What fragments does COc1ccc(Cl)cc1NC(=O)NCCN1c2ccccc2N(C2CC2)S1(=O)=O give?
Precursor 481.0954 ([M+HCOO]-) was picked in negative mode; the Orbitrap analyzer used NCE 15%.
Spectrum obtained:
156.022 = 62
209.039 = 1000
435.090 = 173
